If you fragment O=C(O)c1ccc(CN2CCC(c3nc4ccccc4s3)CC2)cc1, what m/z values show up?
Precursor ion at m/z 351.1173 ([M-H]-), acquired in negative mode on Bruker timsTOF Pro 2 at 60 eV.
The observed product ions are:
106.996   100
134.007   13
215.065   6
80.981   5
148.023   4
123.016   3
116.051   3
CCS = 204.4
